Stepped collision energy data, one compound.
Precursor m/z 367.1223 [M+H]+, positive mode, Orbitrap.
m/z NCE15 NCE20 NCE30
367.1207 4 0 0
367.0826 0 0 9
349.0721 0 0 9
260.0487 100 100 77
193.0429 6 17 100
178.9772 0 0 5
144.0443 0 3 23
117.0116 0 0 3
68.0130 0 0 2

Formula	C19H18N4O2S
Smiles	Cc1ccc(NC(=O)CSc2nc(=O)cc(N)n2-c2ccccc2)cc1
Name	2-[(6-amino-4-oxo-1-phenyl-1,4-dihydro-2-pyrimidinyl)thio]-N-(4-methylphenyl)acetamide
